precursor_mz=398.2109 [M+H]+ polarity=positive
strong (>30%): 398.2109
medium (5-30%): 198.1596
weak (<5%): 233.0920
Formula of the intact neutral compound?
C19H31N3O4S
Annotate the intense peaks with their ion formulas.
198.1596 C10H20N3O+
List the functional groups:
amide, alcohol, tertiary amine, sulfonamide, benzene ring, piperidine
Give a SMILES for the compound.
Cc1ccc(S(=O)(=O)NC(C(=O)NCC2(C)CCN(C)CC2)C(C)O)cc1
Instrument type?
Orbitrap ID-X
Energy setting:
NCE 20
